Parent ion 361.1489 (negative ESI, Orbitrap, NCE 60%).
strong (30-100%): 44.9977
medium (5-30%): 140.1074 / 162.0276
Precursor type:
[M+HCOO]-
Molecule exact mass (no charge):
316.1511
Write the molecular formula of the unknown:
C14H19F3N4O
Any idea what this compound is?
N-tert-butyl-1-[6-(trifluoromethyl)pyrimidin-4-yl]pyrrolidine-3-carboxamide
SMILES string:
CC(C)(C)NC(=O)C1CCN(c2cc(C(F)(F)F)ncn2)C1
